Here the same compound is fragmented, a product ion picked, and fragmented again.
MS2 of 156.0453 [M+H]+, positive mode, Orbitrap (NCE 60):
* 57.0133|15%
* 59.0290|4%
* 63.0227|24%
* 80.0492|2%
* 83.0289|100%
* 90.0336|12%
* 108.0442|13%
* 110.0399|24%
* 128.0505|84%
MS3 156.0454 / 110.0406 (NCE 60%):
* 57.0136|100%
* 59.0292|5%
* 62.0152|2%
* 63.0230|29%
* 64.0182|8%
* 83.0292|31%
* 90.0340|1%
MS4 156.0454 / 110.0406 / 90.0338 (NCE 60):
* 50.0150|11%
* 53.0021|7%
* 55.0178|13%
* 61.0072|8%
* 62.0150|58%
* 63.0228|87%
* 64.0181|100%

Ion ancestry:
C7H7FNO2+, minus CH2O2 gives C6H5FN+, minus FH gives C6H4N+
Question: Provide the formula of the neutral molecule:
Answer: C7H6FNO2
Question: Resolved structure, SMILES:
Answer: O=C(O)Cc1ccc(F)cn1
Question: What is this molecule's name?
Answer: 2-(5-FLUOROPYRIDIN-2-YL)ACETIC ACID
